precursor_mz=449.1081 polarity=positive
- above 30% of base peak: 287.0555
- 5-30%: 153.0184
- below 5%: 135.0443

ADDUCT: [M+H]+
CANDIDATE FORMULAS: C23H14F6N2O (-0.5 ppm), C21H20O11 (+0.6 ppm), C15H18F6N4O3S (+1.0 ppm), C22H24O6S2 (-1.4 ppm), C14H26ClFN4O5S2 (-2.0 ppm); 176 CHNOPSFCl formulas within 5 ppm
FORMULA: C21H20O11
PRECURSOR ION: C21H21O11+
CLASS: Phenylpropanoids and polyketides > Flavonoids > Flavonoid glycosides
SMILES: O=c1cc(-c2ccc(O)c(O)c2)oc2cc(OC3OC(CO)C(O)C(O)C3O)cc(O)c12
NAME: Cynaroside
REPORTED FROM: Cynara cardunculus, Olea europaea, Daucus carota, Sedum sarmentosum and 390 more
INSTRUMENT: Orbitrap ID-X
COLLISION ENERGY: NCE 60%
